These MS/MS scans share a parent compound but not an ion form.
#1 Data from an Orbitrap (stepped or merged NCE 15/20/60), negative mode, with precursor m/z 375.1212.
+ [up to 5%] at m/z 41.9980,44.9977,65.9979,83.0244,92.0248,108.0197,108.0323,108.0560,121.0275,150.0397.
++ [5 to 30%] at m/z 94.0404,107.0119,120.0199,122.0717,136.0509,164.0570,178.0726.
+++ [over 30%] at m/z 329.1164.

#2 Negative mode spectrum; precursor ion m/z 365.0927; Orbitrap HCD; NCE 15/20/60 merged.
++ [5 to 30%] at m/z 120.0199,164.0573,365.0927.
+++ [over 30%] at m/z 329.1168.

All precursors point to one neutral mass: 330.1230 from 375.1212 as [M+HCOO]-, 330.1233 from 365.0927 as [M+Cl]-.
Q: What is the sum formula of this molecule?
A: C15H15FN6O2
Q: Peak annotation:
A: from the [M+HCOO]- precursor, 329.1164 C15H14FN6O2-; 178.0726 C7H8N5O-; 164.0570 C6H6N5O-; 41.9980 CNO-
Q: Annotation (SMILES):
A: CCn1nnc2c(=O)n(CC(=O)NCc3ccc(F)cc3)cnc21
